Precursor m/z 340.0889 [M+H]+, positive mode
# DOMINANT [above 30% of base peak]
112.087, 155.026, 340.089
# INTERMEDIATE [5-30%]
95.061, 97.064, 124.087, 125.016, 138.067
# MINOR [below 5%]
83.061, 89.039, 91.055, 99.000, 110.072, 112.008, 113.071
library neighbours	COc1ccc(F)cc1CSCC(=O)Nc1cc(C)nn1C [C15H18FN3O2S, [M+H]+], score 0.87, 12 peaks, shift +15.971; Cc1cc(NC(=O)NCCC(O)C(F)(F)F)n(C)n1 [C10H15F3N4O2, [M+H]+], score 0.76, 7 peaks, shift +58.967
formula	C15H18ClN3O2S
fragments	155.026 C8H8ClO+, 138.067 C6H8N3O+, 125.016 C7H6Cl+, 124.087 C6H10N3+, 112.087 C5H10N3+, 110.072 C5H8N3+, 95.061 C5H7N2+, 91.055 C7H7+
diagnostic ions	125.016 = chlorobenzyl, 91.055 = benzyl/tropylium
groups	amide, methoxy, thioether, benzene ring, pyrazole, aryl chloride
smiles	COc1ccc(Cl)c(CSCC(=O)Nc2cc(C)nn2C)c1
instrument	Bruker timsTOF Pro 2
collision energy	20/40/60 eV combined
ccs	169.9
